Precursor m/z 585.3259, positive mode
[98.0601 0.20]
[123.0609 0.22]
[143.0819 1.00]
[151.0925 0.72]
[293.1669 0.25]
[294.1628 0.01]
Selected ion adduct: [2M+H]+. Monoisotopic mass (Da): 292.1587. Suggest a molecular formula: C16H21FN2O2. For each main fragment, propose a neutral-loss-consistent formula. 143.0819 C6H11N2O2+, 123.0609 C8H8F+, 98.0601 C5H8NO+. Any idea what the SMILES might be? CCC(NC(=O)C1CCCC(=O)N1)c1ccc(C)c(F)c1. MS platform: Bruker timsTOF Pro 2. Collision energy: 40 eV. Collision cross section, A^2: 222.4.
